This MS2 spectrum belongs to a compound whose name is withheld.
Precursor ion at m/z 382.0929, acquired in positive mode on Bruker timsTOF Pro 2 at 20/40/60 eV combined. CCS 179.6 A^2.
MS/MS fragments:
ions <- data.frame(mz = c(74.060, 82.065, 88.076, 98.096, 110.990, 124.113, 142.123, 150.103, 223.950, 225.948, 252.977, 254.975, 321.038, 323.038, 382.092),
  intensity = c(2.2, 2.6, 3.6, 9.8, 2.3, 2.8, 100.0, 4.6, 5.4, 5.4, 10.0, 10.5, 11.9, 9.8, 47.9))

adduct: [M+H]+
neutral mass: 381.0852
precursor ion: C17H22BrFN3O+
fragments: 321.038 C15H15BrFN2+; 252.977 C10H7BrFN2+; 142.123 C8H16NO+
formula: C17H21BrFN3O
rdbe: 8
groups: alcohol, tertiary amine, benzene ring, pyridine, piperidine, aryl fluoride, aryl bromide
smiles: OCCN1CCC(CNc2ccc3cc(Br)c(F)cc3n2)CC1
